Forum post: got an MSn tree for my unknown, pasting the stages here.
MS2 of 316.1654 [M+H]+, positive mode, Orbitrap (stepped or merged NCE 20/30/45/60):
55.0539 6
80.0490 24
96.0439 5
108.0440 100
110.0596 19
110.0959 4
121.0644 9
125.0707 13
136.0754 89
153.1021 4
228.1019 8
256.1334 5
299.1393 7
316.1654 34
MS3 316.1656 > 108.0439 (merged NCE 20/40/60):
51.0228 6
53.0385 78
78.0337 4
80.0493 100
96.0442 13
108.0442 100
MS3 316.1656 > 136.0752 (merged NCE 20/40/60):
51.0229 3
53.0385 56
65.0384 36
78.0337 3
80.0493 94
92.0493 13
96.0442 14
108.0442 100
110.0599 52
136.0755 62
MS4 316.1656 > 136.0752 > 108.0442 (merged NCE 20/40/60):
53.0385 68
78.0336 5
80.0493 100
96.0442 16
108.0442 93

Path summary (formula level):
C17H22N3O3+ -(C11H16N2O2)-> C6H6NO+
C17H22N3O3+ -(C9H12N2O2)-> C8H10NO+ -(C2H4)-> C6H6NO+
FORMULA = C17H21N3O3
SMILES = C(=O)(NCc1cccc(OC)c1)NCc1cccnc1OCC
NAME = 3-[(2-ETHOXYPYRIDIN-3-YL)METHYL]-1-[(3-METHOXYPHENYL)METHYL]UREA
